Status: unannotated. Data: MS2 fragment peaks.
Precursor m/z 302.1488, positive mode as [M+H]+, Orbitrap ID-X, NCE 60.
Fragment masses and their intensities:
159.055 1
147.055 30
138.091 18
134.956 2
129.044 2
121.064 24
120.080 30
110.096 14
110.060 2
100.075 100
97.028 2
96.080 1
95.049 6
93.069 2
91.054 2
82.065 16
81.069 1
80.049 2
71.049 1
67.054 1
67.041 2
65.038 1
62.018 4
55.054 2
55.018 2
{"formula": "C16H19N3O3", "smiles": "O=C(CC1NCCCC1O)Cn1cnc2ccccc2c1=O", "name": "Febrifugine", "main_family": "Hydrangeaceae"}
